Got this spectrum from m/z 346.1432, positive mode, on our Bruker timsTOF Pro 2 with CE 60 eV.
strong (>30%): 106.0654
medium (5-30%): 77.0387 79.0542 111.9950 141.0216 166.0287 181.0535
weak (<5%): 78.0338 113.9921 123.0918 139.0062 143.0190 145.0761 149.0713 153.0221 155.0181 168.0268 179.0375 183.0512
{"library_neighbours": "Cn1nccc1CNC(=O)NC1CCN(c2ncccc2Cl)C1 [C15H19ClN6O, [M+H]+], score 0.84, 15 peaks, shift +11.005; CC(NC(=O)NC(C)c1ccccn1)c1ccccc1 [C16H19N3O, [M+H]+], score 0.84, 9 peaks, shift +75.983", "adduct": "[M+H]+", "candidate_formulas": "C17H20ClN5O (+0.8 ppm), C22H19NO3 (-1.7 ppm), C20H18F3NO (+5.4 ppm), C14H23F4NO2S (-7.6 ppm); 65 CHNOPSFCl formulas within 10 ppm", "formula": "C17H20ClN5O", "fragments": "181.0535 C9H10ClN2+, 153.0221 C7H6ClN2+, 149.0713 C8H9N2O+, 141.0216 C6H6ClN2+, 111.9950 C5H3ClN+, 106.0654 C7H8N+, 77.0387 C6H5+", "smiles": "Cc1cccnc1CNC(=O)NC1CCN(c2ncccc2Cl)C1"}
